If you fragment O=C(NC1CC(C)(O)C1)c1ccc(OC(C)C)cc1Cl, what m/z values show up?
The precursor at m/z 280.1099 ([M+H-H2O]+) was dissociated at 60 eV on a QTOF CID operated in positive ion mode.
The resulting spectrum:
major, above 30% of base peak | 72.9836 98.9997 126.9947 154.9897
minor, below 5% | 67.0534
